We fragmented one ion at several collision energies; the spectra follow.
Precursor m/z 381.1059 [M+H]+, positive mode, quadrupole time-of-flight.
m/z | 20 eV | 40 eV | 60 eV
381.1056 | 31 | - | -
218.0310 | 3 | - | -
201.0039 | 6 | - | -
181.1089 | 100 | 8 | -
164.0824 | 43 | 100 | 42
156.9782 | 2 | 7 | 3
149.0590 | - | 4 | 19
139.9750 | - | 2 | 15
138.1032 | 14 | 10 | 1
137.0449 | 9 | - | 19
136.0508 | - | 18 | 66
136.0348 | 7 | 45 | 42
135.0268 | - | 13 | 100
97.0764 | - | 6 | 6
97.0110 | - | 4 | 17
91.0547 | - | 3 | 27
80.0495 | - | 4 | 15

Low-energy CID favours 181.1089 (C8H13N4O+), whereas high-energy CID favours 135.0268 (C8H7S+).
{"fragments": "181.1089 C8H13N4O+; 164.0824 C8H10N3O+; 139.9750 C6H4S2+; 138.1032 C7H12N3+; 136.0508 C6H6N3O+; 136.0348 C8H8S+; 135.0268 C8H7S+; 97.0110 C5H5S+", "formula": "C16H20N4O3S2", "smiles": "c1(NC(=O)NC2CC(C)S(=O)(=O)c3sccc32)cn(C)nc1C1CC1"}
